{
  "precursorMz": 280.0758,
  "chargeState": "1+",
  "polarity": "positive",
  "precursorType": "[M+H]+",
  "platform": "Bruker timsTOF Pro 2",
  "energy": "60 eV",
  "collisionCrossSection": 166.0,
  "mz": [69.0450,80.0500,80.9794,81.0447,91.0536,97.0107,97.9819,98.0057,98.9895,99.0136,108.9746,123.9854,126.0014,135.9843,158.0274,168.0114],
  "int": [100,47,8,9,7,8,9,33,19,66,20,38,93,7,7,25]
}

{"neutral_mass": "279.0678", "precursor_ion": "C12H14N3O3S+", "formula": "C12H13N3O3S", "groups": "ester, amide, methoxy, thiophene, pyrazole", "smiles": "C(=O)(OC)c1csc(NC(=O)CCn2cccn2)c1", "name": "methyl 5-[3-(1H-pyrazol-1-yl)propanamido]thiophene-3-carboxylate"}
